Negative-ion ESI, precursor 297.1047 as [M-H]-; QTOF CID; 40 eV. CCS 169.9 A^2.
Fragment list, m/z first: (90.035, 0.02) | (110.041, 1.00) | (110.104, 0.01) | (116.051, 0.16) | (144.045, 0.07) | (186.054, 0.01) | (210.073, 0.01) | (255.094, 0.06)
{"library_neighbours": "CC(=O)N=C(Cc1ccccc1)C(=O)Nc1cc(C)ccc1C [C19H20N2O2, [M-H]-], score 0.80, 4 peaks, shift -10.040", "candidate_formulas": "C9H17ClF2N6O (-0.2 ppm), C8H17F2N6O2P (+0.4 ppm), C17H15FN2O2 (+0.7 ppm); 38 CHNOPSFCl formulas within 10 ppm", "formula": "C17H15FN2O2", "rdbe": "11", "name": "(2S)-1-acetyl-N-(4-fluorophenyl)-2,3-dihydro-1H-indole-2-carboxamide", "smiles": "CC(=O)N1c2ccccc2CC1C(=O)Nc1ccc(F)cc1"}
